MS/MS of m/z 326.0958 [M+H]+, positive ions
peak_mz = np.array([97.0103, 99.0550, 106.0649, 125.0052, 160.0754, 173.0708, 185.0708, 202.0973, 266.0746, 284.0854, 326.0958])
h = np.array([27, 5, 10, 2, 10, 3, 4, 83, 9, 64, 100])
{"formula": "C17H15N3O2S", "precursor_ion": "C17H16N3O2S+", "fragments": "284.0854 C15H14N3OS+; 202.0973 C11H12N3O+; 160.0754 C10H10NO+; 106.0649 C7H8N+; 97.0103 C5H5S+", "rdbe": "12", "smiles": "O=C1CC(c2noc(Cc3cccs3)n2)CN1c1ccccc1", "instrument": "Orbitrap ID-X", "collision_energy": "NCE 20%"}
